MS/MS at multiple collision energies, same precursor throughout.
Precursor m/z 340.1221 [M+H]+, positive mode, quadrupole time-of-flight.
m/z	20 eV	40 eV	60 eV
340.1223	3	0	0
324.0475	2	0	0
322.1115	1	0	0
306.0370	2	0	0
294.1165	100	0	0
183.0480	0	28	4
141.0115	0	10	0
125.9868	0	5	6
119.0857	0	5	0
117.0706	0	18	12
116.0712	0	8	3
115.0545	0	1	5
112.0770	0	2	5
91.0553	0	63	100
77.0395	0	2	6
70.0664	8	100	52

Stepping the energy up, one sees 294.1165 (C15H20NO3S+) lose its lead to 91.0553 (C7H7+).
Note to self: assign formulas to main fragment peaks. 294.1165 C15H20NO3S+, 183.0480 C9H11O2S+, 117.0706 C9H9+, 91.0553 C7H7+, 70.0664 C4H8N+
Top-ranked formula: C16H21NO5S
Give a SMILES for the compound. O=C(O)C1CCCN1C(=O)CS(=O)(=O)CCCc1ccccc1
